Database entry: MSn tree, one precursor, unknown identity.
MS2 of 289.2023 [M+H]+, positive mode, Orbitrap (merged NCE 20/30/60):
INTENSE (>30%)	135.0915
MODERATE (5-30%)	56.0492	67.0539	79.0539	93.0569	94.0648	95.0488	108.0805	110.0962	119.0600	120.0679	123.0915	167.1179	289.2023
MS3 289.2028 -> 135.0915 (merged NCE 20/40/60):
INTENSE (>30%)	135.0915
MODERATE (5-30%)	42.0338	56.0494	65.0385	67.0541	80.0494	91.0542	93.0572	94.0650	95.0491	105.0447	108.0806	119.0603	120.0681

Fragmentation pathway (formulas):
C16H25N4O+ -(C8H14N2O)-> C8H11N2+
1. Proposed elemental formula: C16H24N4O
2. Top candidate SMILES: Cn1ncc(C2CC2)c1CNC(=O)C1NCC12CCCC2
